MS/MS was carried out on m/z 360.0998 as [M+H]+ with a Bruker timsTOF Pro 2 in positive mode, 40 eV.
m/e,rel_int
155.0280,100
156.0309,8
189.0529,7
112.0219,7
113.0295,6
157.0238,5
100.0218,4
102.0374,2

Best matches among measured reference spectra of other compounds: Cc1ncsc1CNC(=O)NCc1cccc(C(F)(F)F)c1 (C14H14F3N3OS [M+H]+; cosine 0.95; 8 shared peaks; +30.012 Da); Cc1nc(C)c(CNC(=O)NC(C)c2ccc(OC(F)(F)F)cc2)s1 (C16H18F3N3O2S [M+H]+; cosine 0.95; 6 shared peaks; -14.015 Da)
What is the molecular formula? C15H16F3N3O2S
Which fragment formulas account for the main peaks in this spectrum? 189.0529 C9H8F3O+; 113.0295 C5H7NS+; 112.0219 C5H6NS+
Elucidated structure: Cc1ncsc1CNC(=O)NC(C)c1ccc(OC(F)(F)F)cc1
Name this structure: 3-[(4-methyl-1,3-thiazol-5-yl)methyl]-1-[(1S)-1-[4-(trifluoromethoxy)phenyl]ethyl]urea
